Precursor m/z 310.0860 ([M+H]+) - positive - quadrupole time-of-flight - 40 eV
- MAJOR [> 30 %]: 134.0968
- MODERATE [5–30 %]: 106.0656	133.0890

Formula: C13H15N3O4S
Name: 2-[4-(1H-imidazole-4-sulfonamido)phenyl]-2-methylpropanoic acid
Smiles: CC(C)(C(=O)O)c1ccc(NS(=O)(=O)c2cnc[nH]2)cc1
